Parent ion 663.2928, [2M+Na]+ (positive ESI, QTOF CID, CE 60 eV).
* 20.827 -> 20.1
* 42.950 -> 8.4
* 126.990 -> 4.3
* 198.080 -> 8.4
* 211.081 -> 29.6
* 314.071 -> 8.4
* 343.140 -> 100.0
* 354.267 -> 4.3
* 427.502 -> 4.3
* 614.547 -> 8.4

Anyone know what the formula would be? C15H21ClN6. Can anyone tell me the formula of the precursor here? C30H42Cl2N12Na+. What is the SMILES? c1cc(Cl)cc(N2CCN(Cc3nnnn3CCC)CC2)c1.
